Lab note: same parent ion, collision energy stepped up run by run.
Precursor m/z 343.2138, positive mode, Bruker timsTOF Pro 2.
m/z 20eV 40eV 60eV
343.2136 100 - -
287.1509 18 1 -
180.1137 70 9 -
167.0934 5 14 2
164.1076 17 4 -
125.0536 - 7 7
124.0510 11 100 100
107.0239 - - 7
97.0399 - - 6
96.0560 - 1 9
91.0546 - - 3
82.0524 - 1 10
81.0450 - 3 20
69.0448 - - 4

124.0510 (C5H6N3O+) becomes the base peak at high energy, while 343.2136 (C19H27N4O2+) holds that role at low energy.
{"adduct": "[M+H]+", "fragments": "287.1509 C15H19N4O2+; 180.1137 C9H14N3O+; 167.0934 C7H11N4O+; 164.1076 C10H14NO+; 124.0510 C5H6N3O+; 81.0450 C4H5N2+", "formula": "C19H26N4O2", "name": "N-[1-(butan-2-yl)-5-methyl-1H-pyrazol-4-yl]-3-phenylmorpholine-4-carboxamide", "smiles": "C(C)(CC)n1ncc(NC(=O)N2CCOCC2c2ccccc2)c1C"}
